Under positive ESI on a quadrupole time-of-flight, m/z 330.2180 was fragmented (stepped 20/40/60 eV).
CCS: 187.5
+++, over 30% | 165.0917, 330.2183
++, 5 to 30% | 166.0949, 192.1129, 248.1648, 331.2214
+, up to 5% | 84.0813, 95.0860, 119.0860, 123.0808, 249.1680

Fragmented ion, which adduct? [M+H]+. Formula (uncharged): C19H27N3O2. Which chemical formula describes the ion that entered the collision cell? C19H28N3O2+. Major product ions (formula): 248.1648 C15H22NO2+; 192.1129 C10H14N3O+; 165.0917 C10H13O2+. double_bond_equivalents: 8. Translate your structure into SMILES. Cc1cnn(C2CCCN(C(=O)c3cc(C(C)(C)C)oc3C)C2)c1.
